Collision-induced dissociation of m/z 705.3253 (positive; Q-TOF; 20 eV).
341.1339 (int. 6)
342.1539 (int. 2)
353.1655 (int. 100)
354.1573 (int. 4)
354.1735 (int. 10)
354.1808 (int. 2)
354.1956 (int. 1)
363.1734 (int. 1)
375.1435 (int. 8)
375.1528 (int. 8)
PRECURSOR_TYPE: [2M+H]+. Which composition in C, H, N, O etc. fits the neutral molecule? C21H21FN2O2. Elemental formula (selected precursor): C42H43F2N4O4+. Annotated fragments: 353.1655 C21H22FN2O2+.
